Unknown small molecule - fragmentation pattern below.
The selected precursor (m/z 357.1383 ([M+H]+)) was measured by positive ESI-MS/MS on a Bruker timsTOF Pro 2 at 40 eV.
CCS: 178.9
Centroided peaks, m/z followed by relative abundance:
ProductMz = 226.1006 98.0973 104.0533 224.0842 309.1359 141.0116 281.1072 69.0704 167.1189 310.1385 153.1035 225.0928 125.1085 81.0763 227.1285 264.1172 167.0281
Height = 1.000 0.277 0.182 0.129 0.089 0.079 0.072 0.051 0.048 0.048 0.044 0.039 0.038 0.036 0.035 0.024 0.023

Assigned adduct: [M+H]+. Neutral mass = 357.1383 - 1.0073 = 356.1310 Da.
Mass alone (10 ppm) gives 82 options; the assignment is C17H25ClN2O2S, error -4.2 ppm, RDBE 6.
Which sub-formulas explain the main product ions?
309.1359 C16H22ClN2O2+, loss of methanethiol (CH4S)
226.1006 C12H17ClNO+, loss of C5H9NOS
224.0842 C12H15ClNO+, loss of C5H11NOS
167.1189 C9H15N2O+, loss of C8H11ClOS
104.0533 C4H10NS+, loss of C13H16ClNO2
98.0973 C6H12N+, loss of C11H14ClNO2S
69.0704 C5H9+, loss of C12H17ClN2O2S
Which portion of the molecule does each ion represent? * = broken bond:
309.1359 *CCC(N)C(=O)N1CCCC(COc2ccccc2Cl)C1
226.1006 *N1CCCC(COc2ccccc2Cl)C1
224.0842 *N1CCCC(COc2ccccc2Cl)C1
104.0533 *C(N)CCSC
The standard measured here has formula C17H25ClN2O2S and structure CSCCC(N)C(=O)N1CCCC(COc2ccccc2Cl)C1.
